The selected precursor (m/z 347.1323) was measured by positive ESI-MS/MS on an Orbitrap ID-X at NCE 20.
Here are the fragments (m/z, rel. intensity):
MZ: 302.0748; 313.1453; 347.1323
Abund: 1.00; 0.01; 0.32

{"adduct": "[M+H]+", "candidate_formulas": "C20H18N4S (-0.6 ppm), C14H17F3N4O3 (-0.7 ppm), C13H24F2O6S (-3.3 ppm), C9H20F2N6O4S (+4.5 ppm), C10H19N8O4P (-4.8 ppm); 40 CHNOPSFCl formulas within 5 ppm", "formula": "C20H18N4S", "fragments": "302.0748 C18H12N3S+", "smiles": "CCNC(=S)Nc1ccc(-c2nccc3c2[nH]c2ccccc23)cc1"}
